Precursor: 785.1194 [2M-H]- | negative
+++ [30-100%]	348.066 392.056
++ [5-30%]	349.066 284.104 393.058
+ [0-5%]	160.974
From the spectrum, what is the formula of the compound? C14H17F2N3O4S2. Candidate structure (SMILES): C(F)(F)c1nn(CC(C)C)cc1NS(=O)(=O)c1cc(C)c(C(=O)O)s1. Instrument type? Bruker timsTOF Pro 2. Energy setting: stepped 20/40/60 eV. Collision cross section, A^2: 253.7.
